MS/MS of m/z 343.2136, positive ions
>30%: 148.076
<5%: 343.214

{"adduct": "[M+H]+", "formula": "C19H26N4O2", "smiles": "Cc1cc(CN2CCCN(C(=O)c3ccc(N(C)C)cc3)CC2)no1", "instrument": "Bruker timsTOF Pro 2", "collision_energy": "20 eV", "ccs": "186.2"}
